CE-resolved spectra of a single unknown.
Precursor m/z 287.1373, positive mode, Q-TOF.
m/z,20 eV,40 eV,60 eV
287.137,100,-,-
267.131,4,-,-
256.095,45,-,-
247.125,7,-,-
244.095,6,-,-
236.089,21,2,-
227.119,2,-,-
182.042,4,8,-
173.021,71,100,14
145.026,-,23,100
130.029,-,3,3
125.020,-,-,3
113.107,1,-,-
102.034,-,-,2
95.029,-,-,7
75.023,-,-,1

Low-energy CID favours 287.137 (C14H18F3N2O+), whereas high-energy CID favours 145.026 (C7H4F3+).
{"adduct": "[M+H]+", "formula": "C14H17F3N2O", "smiles": "CNC1CCN(C(=O)c2ccccc2C(F)(F)F)CC1"}
